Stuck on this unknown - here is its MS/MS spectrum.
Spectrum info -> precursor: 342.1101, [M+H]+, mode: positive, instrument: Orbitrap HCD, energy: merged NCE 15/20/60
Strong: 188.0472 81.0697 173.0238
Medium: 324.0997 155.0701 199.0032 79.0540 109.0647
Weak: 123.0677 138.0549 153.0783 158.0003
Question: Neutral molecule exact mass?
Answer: 341.1030
Question: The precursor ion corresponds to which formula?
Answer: C16H21ClNO5+
Question: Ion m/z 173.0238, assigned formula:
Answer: C10H5O3+
Question: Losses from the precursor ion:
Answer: H2O (water) to 324.0997
Question: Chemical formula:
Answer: C16H20ClNO5
Question: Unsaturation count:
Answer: 7
Question: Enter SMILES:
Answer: Clc1cc(OC)c(NC(=O)C2CCCCC2C(=O)O)cc1OC
